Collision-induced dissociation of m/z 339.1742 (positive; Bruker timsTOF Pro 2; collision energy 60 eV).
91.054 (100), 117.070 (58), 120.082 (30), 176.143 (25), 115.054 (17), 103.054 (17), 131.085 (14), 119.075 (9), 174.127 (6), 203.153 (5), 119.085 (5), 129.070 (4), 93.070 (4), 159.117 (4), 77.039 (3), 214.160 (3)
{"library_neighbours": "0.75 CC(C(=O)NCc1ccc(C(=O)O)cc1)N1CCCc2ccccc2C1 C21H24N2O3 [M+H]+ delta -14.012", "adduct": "[M+H]+", "candidate_formulas": "C10H26N8OS2 (-0.5 ppm), C17H26N2O3S (+1.5 ppm), C14H24F2N2O5 (+4.7 ppm), C12H24F2N6OS (-9.2 ppm); 43 CHNOPSFCl formulas within 10 ppm", "formula": "C17H26N2O3S", "diagnostic_ions": "91.054 = benzyl/tropylium", "groups": "amide; sulfone; primary amine; benzene ring; pyrrolidine", "smiles": "CC1(C)CN(C(=O)C(N)CCS(C)(=O)=O)CC1c1ccccc1"}
